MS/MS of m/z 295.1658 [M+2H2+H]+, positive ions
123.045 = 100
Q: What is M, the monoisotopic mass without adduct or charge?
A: 290.1267
Q: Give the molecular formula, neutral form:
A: C15H18N2O4
Q: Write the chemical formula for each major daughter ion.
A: 123.045 C7H7O2+
Q: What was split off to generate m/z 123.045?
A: C8H16N2O2
Q: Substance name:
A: 1-[3-(1,3-dioxaindan-4-yl)propanoyl]pyrrolidine-2-carboxamide
Q: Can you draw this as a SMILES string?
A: NC(=O)C1CCCN1C(=O)CCc1cccc2c1OCO2
Q: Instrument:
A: Bruker timsTOF Pro 2
Q: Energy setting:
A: 40 eV
Q: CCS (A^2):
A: 173.0
